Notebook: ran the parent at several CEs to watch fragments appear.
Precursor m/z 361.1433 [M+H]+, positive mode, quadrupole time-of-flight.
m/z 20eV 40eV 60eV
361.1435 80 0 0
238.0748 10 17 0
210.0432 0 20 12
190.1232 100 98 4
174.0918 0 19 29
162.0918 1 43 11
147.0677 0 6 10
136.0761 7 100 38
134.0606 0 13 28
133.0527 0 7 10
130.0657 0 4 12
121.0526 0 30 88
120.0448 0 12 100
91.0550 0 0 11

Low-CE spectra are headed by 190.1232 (C12H16NO+); high-CE spectra are headed by 120.0448 (C7H6NO+).
Which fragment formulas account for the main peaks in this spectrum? 238.0748 C11H13ClN3O+, 210.0432 C9H9ClN3O+, 190.1232 C12H16NO+, 174.0918 C11H12NO+, 162.0918 C10H12NO+, 136.0761 C8H10NO+, 134.0606 C8H8NO+, 130.0657 C9H8N+. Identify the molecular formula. C18H21ClN4O2. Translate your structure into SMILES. COc1ccccc1N1CCC(Nc2ncc(C(N)=O)cc2Cl)CC1.
